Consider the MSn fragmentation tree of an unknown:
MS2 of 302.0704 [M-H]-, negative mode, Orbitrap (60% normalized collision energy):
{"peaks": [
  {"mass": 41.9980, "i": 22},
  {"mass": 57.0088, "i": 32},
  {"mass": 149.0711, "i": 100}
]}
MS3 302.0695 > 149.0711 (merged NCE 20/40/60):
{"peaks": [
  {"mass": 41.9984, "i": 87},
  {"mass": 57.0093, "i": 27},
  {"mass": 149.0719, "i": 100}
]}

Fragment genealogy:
C15H13ClN3O2- -(C7H4ClNO)-> C8H9N2O-
- Which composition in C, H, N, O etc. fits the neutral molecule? C15H14ClN3O2
- Identify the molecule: N-(4-chlorophenyl)-2-(2-methylbenzoyl)hydrazinecarboxamide
- Which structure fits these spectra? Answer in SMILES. Cc1ccccc1C(=O)NNC(=O)Nc1ccc(Cl)cc1
